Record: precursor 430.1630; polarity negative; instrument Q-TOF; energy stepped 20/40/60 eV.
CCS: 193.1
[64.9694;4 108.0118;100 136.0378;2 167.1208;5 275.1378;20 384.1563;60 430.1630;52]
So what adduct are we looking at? [M+HCOO]-. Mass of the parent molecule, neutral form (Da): 385.1647. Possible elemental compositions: C15H26F3N3O3S (+0.3 ppm), C16H29ClFNO6 (-5.1 ppm), C11H22F3N9OS (+7.2 ppm); 84 CHNOPSFCl formulas within 10 ppm. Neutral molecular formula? C15H26F3N3O3S. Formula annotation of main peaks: 384.1563 C15H25F3N3O3S-, 275.1378 C13H18F3N2O-, 108.0118 C2H6NO2S-, 64.9694 HO2S-. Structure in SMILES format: CN(C)S(=O)(=O)C1CN(C(=O)NCC2CC(C)(C)C2)CC1C(F)(F)F.
